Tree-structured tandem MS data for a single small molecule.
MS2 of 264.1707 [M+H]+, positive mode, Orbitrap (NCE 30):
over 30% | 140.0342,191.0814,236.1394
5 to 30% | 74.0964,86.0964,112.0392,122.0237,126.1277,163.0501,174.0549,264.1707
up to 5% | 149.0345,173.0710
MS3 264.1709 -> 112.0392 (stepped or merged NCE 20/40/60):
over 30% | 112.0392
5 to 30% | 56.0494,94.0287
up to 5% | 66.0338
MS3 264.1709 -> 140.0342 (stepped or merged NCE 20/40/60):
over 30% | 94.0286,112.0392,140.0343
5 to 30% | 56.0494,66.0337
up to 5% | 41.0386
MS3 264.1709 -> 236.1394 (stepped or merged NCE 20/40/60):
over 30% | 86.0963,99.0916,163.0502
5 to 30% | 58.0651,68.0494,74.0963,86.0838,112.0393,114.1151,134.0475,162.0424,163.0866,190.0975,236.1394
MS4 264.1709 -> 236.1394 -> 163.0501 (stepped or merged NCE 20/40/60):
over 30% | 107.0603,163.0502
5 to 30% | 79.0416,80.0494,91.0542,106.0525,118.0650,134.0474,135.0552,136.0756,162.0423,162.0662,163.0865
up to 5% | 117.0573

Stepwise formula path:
C14H22N3O2+ -(C2H4)-> C12H18N3O2+ -(C4H11N)-> C8H7N2O2+
{"formula": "C14H21N3O2", "smiles": "CCN(CC)C1CCN(C(=O)c2cccc(=O)[nH]2)C1"}
